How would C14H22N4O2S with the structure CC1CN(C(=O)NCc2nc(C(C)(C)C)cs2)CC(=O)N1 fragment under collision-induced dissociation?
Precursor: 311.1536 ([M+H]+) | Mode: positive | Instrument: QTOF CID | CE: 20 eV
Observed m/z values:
```text
115.0874 : 40
154.0692 : 137
197.0750 : 999
199.0721 : 60
311.1540 : 282
```
CCS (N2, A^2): 177.3
